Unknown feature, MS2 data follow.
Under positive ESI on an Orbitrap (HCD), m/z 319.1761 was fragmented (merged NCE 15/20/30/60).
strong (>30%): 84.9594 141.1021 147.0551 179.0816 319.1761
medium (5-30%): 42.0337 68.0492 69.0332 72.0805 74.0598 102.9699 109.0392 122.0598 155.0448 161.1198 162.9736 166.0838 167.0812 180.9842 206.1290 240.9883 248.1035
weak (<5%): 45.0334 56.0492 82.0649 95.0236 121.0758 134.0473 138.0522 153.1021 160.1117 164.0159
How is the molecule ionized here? [M+H]+
Deduce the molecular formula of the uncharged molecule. C16H22N4O3
Suggested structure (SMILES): COCCc1ccnc(NC(=O)N2CC(NC(=O)C3CC3)C2)c1
